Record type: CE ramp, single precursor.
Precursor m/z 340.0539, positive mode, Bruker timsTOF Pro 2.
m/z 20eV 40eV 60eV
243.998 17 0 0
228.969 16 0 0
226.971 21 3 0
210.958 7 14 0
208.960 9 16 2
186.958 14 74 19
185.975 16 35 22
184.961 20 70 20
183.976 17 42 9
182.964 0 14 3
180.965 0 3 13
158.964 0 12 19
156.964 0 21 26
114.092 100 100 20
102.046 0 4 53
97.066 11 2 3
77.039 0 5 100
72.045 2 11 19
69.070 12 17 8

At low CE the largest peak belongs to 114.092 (C6H12NO+); by high CE, 77.039 (C6H5+) is largest.
What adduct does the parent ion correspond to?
[M+H]+
Q: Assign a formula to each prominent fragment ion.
243.998 C9H11BrNO2+, 226.971 C9H8BrO2+, 208.960 C9H6BrO+, 183.976 C7H7BrN+, 180.965 C8H6Br+, 156.964 C6H6Br+, 114.092 C6H12NO+, 102.046 C8H6+
Proposed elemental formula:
C15H18BrNO3
Structure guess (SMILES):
CC1CC(C(=O)NC(CC(=O)O)c2ccc(Br)cc2)C1
